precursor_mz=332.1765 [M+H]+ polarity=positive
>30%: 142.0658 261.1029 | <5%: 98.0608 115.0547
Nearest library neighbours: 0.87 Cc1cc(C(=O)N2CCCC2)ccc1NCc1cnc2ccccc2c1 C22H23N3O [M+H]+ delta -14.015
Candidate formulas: C10H24ClF2N7O (-2.0 ppm), C21H21N3O (+2.3 ppm), C11H27FN3O5P (+6.0 ppm), C8H23F2N9OS (-6.7 ppm); 35 CHNOPSFCl formulas within 10 ppm
Which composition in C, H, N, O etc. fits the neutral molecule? C21H21N3O
Q: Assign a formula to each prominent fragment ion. 261.1029 C17H13N2O+, 142.0658 C10H8N+
Functional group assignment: amide, aniline nitrogen, benzene ring, pyridine, pyrrolidine
Candidate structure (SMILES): O=C(c1ccc(NCc2cnc3ccccc3c2)cc1)N1CCCC1
Which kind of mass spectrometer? Bruker timsTOF Pro 2
Which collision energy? 40 eV
Collision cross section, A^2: 179.3
